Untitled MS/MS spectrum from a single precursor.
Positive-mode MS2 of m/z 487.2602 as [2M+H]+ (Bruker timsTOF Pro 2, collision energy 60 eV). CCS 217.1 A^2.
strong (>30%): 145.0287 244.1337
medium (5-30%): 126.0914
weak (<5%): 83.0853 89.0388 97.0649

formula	C15H17NO2
smiles	CC1CCN(C(=O)c2cc3ccccc3o2)CC1
name	1-(1-benzofuran-2-carbonyl)-4-methylpiperidine
